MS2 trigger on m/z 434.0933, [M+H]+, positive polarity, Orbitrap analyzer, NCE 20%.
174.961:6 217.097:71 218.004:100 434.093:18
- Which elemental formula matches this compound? C20H20ClN3O4S
- Unsaturation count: 12
- Canonical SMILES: CCOc1ccc(-c2ccc(OCCNS(=O)(=O)c3ccccc3Cl)nn2)cc1
